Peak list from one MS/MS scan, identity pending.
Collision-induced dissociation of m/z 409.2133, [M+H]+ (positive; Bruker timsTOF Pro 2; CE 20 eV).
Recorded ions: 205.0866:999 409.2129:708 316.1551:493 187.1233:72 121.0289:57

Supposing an [M+H]+ ion, M works out to 409.2133 - 1.0073 = 408.2060 Da.
Formula: C24H28N2O4, +2.7 ppm, RDBE 12 (one of 95 candidates at 10 ppm).
Fragment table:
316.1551 C18H22NO4+, loss of C6H7N
205.0866 C12H13O3+, loss of C12H16N2O
187.1233 C12H15N2+, loss of C12H14O4
121.0289 C7H5O2+, loss of C17H24N2O2
Assigned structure O=C(Nc1ccccc1)C1CCN(C(=O)c2ccc(OCC3CCCO3)cc2)CC1; molecular formula C24H28N2O4.
Because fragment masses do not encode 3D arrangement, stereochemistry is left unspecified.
